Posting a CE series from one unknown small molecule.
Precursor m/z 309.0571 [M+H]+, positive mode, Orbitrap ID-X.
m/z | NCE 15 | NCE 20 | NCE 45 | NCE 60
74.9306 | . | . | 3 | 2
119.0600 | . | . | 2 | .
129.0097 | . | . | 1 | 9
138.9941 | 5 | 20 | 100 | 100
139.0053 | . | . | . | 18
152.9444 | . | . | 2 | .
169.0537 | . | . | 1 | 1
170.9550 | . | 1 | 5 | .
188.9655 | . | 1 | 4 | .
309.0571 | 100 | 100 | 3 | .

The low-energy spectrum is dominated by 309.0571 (C13H14ClN4OS+), the high-energy spectrum by 138.9941 (C7H4ClO+).
Molecular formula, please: C13H13ClN4OS
Tentative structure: CSc1nnc2n1CCCN2C(=O)c1ccc(Cl)cc1
